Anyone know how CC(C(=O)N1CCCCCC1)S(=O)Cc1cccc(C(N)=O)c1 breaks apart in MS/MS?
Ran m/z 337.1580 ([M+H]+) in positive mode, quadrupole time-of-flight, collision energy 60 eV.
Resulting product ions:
m/z	70.065	77.039	79.054	84.081	90.047	98.060	98.096	100.112	101.083	106.065	112.076	121.011	126.092	134.060	140.107	154.122
norm. int.	0.16	0.06	0.08	1.00	0.05	0.07	0.20	0.09	0.04	0.12	0.04	0.05	0.15	0.14	0.17	0.12
